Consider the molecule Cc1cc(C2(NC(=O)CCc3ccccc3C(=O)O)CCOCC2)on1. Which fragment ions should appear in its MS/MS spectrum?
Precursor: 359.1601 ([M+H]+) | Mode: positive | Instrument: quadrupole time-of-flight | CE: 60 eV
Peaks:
mass,Height,annotation
77.0394,0.179,C6H5+
79.0553,0.049,C6H7+
80.0501,0.050,C5H6N+
82.0294,0.516,C4H4NO+
83.0498,0.119,C5H7O+
91.0549,0.051,C7H7+
95.0498,0.058,C6H7O+
100.0763,0.140,C5H10NO+
103.0547,0.901,C8H7+
105.0704,0.067,C8H9+
108.0814,0.077,C7H10N+
130.0655,0.365,C9H8N+
131.0495,1.000,C9H7O+
136.0761,0.221,C8H10NO+
148.0763,0.205,C9H10NO+
159.0444,0.191,C10H7O2+
CCS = 182.7
